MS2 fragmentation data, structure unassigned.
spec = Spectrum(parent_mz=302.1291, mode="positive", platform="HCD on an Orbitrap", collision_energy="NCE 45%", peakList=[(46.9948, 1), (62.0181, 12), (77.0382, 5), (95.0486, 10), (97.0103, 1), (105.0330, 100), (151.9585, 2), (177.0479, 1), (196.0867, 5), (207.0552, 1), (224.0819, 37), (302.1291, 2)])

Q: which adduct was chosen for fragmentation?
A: [M+H]+
Q: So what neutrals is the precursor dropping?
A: C6H6 (benzene) to 224.0819
Q: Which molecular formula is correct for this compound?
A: C19H15N3O
Q: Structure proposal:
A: Cc1c(C#N)c(N)c(C(=O)c2ccccc2)n1-c1ccccc1
